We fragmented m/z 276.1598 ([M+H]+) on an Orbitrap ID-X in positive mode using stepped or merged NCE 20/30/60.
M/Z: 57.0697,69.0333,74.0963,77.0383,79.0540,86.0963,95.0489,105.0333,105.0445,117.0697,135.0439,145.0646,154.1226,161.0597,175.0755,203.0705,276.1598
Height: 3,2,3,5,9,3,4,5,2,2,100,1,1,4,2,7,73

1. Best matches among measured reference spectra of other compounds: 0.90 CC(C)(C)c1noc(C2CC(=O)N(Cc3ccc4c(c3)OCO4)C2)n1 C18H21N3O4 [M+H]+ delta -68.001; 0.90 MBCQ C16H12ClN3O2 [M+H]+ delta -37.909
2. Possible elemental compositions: C9H21N7OS (-1.1 ppm), C16H21NO3 (+1.4 ppm), C14H23F2NS (+2.2 ppm); 5 CHNOPSFCl formulas within 5 ppm
3. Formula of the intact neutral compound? C16H21NO3
4. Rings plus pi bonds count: 7
5. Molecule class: Benzodioxoles
6. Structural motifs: amide; benzene ring
7. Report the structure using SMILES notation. CC(C)CNC(=O)CCC=Cc1ccc2c(c1)OCO2
8. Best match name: (4E)-N-Isobutyl-5-(1,3-benzodioxol-5-yl)-4-pentenamide
